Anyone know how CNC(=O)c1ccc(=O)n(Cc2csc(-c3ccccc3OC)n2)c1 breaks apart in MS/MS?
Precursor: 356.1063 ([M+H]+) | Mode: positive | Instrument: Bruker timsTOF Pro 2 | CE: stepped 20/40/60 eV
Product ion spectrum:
# TALL, > 30 %
204.049 [C11H10NOS+]
# MEDIUM, 5–30 %
70.995, 107.050 [C7H7O+], 134.061, 206.046, 356.107 [C18H18N3O3S+]
CCS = 184.2
